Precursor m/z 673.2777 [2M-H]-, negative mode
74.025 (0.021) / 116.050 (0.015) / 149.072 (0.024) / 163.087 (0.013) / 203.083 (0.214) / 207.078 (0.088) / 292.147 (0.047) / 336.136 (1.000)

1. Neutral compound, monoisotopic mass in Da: 337.1426
2. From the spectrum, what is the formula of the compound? C19H19N3O3
3. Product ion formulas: 336.136 C19H18N3O3-; 207.078 C10H11N2O3-; 203.083 C11H11N2O2-
4. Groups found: carboxylic acid; amide; benzene ring; pyridine; indole
5. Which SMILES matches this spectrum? O=C(CCc1ccccn1)NC(Cc1c[nH]c2ccccc12)C(=O)O
6. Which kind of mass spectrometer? Bruker timsTOF Pro 2
7. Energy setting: stepped 20/40/60 eV
8. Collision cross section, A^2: 247.2
